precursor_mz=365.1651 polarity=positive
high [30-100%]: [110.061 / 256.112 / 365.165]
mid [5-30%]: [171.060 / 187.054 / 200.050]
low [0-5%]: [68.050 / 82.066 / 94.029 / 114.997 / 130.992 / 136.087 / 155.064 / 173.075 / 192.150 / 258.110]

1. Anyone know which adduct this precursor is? [M+H]+
2. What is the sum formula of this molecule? C17H24N4O3S
3. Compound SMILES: Cc1ccc(OC2CCN(S(=O)(=O)c3cn(CC(C)C)cn3)C2)cn1
4. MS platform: Bruker timsTOF Pro 2
5. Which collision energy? stepped 20/40/60 eV
6. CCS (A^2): 183.7
